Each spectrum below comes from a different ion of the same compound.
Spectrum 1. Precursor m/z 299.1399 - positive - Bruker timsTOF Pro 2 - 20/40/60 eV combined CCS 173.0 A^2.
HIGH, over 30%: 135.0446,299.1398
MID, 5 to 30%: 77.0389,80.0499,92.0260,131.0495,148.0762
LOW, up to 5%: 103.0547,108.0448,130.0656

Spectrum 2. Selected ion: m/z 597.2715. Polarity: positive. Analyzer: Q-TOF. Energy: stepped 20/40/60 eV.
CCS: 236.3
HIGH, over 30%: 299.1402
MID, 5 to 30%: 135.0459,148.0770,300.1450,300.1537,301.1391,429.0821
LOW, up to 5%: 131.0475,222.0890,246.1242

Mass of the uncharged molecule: 298.1326 from 299.1399 as [M+H]+; 298.1321 from 597.2715 as [2M+H]+.
1. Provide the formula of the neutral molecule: C17H18N2O3
2. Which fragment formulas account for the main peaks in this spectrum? from the [2M+H]+ precursor, 299.1402 C17H19N2O3+; 148.0770 C9H10NO+; 135.0459 C8H7O2+; 131.0475 C9H7O+
3. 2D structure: COc1ccccc1C(=O)NC1CCOC1c1cccnc1
